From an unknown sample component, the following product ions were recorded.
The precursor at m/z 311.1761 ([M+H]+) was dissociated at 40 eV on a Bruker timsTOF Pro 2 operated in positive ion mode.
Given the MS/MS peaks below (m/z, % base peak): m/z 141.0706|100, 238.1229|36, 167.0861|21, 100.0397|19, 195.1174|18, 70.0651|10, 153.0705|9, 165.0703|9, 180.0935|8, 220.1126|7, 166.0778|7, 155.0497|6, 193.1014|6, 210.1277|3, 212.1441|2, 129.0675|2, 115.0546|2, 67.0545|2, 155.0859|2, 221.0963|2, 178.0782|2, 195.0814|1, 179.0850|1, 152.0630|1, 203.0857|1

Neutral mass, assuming [M+H]+: 311.1761 - 1.0073 = 310.1688 Da.
We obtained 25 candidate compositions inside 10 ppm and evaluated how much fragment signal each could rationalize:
C10H24FN6O2P +1.9 ppm, 92%
C19H22N2O2 +2.2 ppm, 98%
C9H20F2N8O2 +3.5 ppm, 92%
C12H19FN8O +7.2 ppm, 86%
C14H20F2N6 -9.4 ppm, 62%
Fragments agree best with C19H22N2O2, which has 10 rings plus double bonds and a +2.2 ppm error.
Peak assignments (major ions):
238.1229 C16H16NO+, loss of C3H7NO
195.1174 C15H15+, loss of C4H8N2O2
167.0861 C13H11+, loss of C6H12N2O2
153.0705 C12H9+, loss of C7H14N2O2
141.0706 C11H9+, loss of C8H14N2O2
100.0397 C4H6NO2+, loss of C15H17N
70.0651 C4H8N+, loss of C15H15NO2; pyrrolinium (proline/pyrrolidine immonium)
Annotation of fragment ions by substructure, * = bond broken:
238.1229 *C(=O)N1CCCC1Cc1ccc2ccccc2c1
195.1174 *CCCC(*)Cc1ccc2ccccc2c1
167.0861 *CC(*)Cc1ccc2ccccc2c1
153.0705 *C(*)Cc1ccc2ccccc2c1
The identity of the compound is CNC(=O)CC(=O)N1CCCC1Cc1ccc2ccccc2c1, formula C19H22N2O2.
